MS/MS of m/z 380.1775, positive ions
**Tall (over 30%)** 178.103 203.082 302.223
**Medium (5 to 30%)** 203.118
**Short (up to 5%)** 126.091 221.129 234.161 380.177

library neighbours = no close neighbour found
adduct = [M+H]+
candidate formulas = C9H21F4N9O3 (-0.3 ppm), C13H24F2N7O2P (+1.3 ppm), C22H22FN3O2 (+1.6 ppm), C15H30N3O4PS (+2.0 ppm); 38 CHNOPSFCl formulas within 5 ppm
formula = C22H22FN3O2
precursor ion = C22H23FN3O2+
fragments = 203.082 C11H11N2O2+; 178.103 C11H13FN+; 126.091 C7H12NO+
smiles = O=C(CCCc1ccc2[nH]c(=O)[nH]c2c1)N1CC2(CCC2)c2c(F)cccc21
instrument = Orbitrap ID-X
collision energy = 20% (normalized)
